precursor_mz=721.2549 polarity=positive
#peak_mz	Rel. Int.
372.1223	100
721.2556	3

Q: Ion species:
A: [2M+Na]+
Q: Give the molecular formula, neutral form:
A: C18H20FNO5
Q: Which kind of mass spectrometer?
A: Bruker timsTOF Pro 2
Q: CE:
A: 20 eV
Q: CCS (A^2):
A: 265.1
